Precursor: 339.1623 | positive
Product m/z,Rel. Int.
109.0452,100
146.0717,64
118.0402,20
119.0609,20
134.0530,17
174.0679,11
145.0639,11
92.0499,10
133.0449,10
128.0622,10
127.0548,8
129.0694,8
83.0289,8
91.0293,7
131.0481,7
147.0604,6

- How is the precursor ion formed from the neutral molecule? [M+H]+
- Formula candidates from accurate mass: C19H19FN4O (+2.2 ppm), C22H18N4 (+5.6 ppm), C12H16F2N10 (+6.7 ppm); 48 CHNOPSFCl formulas within 10 ppm
- What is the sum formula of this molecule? C19H19FN4O
- Determine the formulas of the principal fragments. 146.0717 C8H8N3+; 118.0402 C6H4N3+; 109.0452 C7H6F+
- What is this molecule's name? 2-ethyl-N-[(1r,3r)-3-(2-fluorophenyl)cyclobutyl]-3H-imidazo[4,5-b]pyridine-7-carboxamide
- Please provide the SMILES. CCc1nc2c(C(=O)NC3CC(c4ccccc4F)C3)ccnc2[nH]1
- MS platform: Bruker timsTOF Pro 2
- Which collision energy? 60 eV
- Collision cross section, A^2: 191.8
